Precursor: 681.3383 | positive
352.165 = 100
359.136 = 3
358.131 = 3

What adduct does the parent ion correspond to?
[2M+Na]+
Neutral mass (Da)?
329.1739
Formula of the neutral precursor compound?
C18H23N3O3
MS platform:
Bruker timsTOF Pro 2
Which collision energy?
40 eV
Collision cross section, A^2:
252.0
